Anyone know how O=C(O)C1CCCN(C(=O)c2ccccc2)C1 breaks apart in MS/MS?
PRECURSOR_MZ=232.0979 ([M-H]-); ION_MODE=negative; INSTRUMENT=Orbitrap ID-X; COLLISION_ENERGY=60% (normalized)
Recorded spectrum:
strong (>30%): 41.9981 [CNO-]
medium (5-30%): 102.0343 [C7H4N-] 120.0450 [C7H6NO-]
weak (<5%): 44.9977 [CHO2-] 58.0294 [C2H4NO-] 80.0500 [C5H6N-] 188.1074 [C12H14NO-]
